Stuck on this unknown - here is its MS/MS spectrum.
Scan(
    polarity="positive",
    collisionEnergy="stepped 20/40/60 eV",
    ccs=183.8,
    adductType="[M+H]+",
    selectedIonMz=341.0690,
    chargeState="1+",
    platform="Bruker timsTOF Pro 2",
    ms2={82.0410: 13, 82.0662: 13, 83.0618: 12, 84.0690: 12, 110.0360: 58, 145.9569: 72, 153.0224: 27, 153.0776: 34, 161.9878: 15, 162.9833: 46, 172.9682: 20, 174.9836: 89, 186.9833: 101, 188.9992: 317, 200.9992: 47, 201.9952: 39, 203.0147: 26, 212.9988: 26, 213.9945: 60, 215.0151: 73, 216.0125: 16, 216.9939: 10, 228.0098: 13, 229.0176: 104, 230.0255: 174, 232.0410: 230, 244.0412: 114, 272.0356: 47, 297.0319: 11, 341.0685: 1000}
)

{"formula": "C13H14Cl2N6O", "smiles": "c1(N2CCN(C(=O)Cn3cncn3)CC2)ncc(Cl)cc1Cl"}
